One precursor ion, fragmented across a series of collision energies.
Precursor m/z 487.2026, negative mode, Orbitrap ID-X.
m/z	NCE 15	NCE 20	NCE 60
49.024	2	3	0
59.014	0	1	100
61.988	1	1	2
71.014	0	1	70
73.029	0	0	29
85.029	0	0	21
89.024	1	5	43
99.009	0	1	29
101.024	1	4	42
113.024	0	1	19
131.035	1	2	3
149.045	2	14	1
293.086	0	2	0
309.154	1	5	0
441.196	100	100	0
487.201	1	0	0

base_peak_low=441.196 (C18H33O12-); base_peak_high=59.014 (C2H3O2-)
Fragmented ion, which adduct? [M+HCOO]-. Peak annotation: 441.196 C18H33O12-; 149.045 C5H9O5-; 113.024 C5H5O3-; 101.024 C4H5O3-; 99.009 C4H3O3-; 89.024 C3H5O3-; 85.029 C4H5O2-; 73.029 C3H5O2-. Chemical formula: C18H34O12. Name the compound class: Fatty Acyls / Fatty acyl glycosides. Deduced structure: CC(C)C(O)(CO)CCOC1OC(COC2OCC(O)(CO)C2O)C(O)C(O)C1O.
